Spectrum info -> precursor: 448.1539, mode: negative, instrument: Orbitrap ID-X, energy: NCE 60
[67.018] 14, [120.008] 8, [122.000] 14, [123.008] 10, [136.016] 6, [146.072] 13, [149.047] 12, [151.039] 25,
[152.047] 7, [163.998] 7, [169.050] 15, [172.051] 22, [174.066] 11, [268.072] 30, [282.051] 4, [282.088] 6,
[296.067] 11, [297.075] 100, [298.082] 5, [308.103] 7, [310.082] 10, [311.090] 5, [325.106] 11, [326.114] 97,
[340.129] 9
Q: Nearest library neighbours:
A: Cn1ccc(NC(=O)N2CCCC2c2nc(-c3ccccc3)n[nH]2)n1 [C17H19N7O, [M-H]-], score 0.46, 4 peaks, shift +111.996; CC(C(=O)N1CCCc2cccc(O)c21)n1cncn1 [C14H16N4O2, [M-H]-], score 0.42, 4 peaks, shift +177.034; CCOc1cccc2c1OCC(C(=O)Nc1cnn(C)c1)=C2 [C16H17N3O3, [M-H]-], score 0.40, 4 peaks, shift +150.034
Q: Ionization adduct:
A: [M-H]-
Q: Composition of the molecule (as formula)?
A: C21H27N3O6S
Q: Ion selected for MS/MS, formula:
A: C21H26N3O6S-
Q: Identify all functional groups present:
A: amide, aniline nitrogen, sulfonamide, benzene ring
Q: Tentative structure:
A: CCOc1cc(C(=O)Nc2ccc3c(c2)N(C)S(=O)(=O)N3C)cc(OCC)c1OCC
